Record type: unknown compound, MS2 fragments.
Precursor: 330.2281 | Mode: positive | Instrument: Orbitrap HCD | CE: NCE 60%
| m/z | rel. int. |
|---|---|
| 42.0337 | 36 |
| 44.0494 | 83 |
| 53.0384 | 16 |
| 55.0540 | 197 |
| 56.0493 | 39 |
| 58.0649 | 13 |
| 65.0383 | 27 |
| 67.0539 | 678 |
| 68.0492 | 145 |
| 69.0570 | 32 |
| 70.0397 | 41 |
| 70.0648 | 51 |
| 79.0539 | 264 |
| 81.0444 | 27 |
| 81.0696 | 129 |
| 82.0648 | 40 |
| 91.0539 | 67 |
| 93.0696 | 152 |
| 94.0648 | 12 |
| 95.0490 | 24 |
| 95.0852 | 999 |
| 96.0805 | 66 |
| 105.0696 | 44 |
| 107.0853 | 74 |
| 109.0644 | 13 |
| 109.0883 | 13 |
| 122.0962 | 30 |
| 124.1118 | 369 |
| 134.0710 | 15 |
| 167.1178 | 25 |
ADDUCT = [M+H]+
FORMULA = C18H27N5O
SMILES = O=C(NC1CCCC12CC2)N1CC(Cn2cnnc2)C2(CCC2)C1
